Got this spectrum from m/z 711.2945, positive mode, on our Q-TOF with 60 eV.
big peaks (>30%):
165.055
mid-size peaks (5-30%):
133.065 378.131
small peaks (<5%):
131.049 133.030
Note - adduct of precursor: [2M+H]+
What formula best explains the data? C20H21NO5
Write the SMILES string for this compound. COc1ccc(CNC(=O)CC2OCCc3ccccc32)cc1C(=O)O
